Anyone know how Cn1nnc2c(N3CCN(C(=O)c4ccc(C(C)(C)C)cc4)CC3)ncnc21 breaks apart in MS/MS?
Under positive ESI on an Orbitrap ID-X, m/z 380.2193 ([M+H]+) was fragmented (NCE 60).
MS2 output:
161.096 100%; 146.072 14%; 118.077 3%; 105.070 7%; 91.054 5%
